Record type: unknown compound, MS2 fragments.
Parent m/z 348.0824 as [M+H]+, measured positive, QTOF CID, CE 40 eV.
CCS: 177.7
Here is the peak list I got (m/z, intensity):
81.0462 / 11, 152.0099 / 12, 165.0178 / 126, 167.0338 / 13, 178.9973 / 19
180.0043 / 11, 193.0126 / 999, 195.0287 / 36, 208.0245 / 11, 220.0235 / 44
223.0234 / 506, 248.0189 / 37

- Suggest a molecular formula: C16H14FN3O3S
- Enter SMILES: COC(=O)c1sc2cccc(F)c2c1CNC(=O)Cn1cccn1
